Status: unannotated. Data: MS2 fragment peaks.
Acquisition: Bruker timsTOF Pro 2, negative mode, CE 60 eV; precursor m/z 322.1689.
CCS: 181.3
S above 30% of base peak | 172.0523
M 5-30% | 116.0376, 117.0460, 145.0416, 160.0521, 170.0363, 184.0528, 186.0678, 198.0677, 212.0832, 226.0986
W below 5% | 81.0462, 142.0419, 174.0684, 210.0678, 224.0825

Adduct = [M-H]-
Formula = C18H21N5O
Smiles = Cn1ccnc1CC1CCN(c2nc3ccccc3c(=O)[nH]2)CC1
